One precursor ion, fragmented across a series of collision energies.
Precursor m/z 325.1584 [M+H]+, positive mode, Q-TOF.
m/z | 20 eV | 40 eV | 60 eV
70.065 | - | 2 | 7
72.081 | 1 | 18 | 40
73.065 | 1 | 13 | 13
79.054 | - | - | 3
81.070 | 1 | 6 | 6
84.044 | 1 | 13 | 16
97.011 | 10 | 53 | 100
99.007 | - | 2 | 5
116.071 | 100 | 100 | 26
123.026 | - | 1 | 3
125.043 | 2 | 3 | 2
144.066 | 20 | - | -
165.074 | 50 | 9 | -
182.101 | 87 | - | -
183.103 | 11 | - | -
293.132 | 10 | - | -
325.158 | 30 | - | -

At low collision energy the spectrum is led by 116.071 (C5H10NO2+); at high energy, 97.011 (C5H5S+) takes over.
1. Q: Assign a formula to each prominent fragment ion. 182.101 C10H16NS+, 165.074 C10H13S+, 144.066 C6H10NO3+, 116.071 C5H10NO2+, 97.011 C5H5S+, 84.044 C4H6NO+, 73.065 C4H9O+, 72.081 C4H10N+
2. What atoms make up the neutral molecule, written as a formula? C16H24N2O3S
3. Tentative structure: COC(=O)NC(C)(C)C(=O)NCC1(c2cccs2)CCCC1
